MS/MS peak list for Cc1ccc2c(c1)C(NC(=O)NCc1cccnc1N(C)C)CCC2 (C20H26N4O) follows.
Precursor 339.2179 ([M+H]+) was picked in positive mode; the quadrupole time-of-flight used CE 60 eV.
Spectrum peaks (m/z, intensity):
strong (>30%): 135.092 92.050
medium (5-30%): 145.102 130.078 129.071 123.092 117.071 115.055 108.069 105.070 94.066 91.055 65.040
weak (<5%): 143.086 128.063 121.077 119.061 118.067 108.081 80.050
